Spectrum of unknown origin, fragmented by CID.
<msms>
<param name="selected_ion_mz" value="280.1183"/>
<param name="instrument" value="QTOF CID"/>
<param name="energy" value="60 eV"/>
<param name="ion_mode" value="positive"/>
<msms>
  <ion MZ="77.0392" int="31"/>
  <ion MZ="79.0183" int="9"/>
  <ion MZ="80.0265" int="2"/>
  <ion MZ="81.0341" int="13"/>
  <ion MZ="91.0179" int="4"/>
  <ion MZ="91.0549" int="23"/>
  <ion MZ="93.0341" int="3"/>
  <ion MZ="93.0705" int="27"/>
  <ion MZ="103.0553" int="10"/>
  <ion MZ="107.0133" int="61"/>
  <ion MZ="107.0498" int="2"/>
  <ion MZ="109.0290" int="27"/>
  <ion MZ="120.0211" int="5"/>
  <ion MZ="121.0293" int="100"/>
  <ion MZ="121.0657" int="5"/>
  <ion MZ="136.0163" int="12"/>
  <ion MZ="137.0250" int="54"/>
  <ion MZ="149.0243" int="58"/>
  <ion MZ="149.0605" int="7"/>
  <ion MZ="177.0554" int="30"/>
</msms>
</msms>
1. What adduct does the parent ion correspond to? [M+H]+
2. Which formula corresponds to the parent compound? C14H17NO5
3. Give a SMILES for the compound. COC(=O)CCNC(=O)c1ccc2c(c1)OCCCO2
